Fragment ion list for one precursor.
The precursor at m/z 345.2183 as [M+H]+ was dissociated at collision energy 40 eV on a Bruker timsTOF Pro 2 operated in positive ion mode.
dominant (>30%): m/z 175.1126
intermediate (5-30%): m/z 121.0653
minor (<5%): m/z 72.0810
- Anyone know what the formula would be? C20H28N2O3
- Proposed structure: COc1ccc(C2(C(=O)NC(C)C(=O)N3CCCC3)CCCC2)cc1
- Annotated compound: 1-(4-methoxyphenyl)-N-[1-oxo-1-(pyrrolidin-1-yl)propan-2-yl]cyclopentane-1-carboxamide
